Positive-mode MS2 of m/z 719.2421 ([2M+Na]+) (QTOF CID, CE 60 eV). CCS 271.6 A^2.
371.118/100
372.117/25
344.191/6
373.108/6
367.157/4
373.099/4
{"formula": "C16H20N4O3S", "precursor_ion": "C32H40N8NaO6S2+", "rdbe": "9"}
